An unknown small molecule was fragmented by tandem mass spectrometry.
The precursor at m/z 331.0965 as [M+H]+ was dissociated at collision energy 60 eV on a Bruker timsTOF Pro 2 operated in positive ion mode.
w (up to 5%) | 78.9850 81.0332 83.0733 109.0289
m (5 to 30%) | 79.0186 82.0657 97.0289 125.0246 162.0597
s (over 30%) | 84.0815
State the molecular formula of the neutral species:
C13H18N2O6S
Inferred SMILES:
c1(C(=O)O)ccc(CNC(=O)C2CCCCN2S(C)(=O)=O)o1
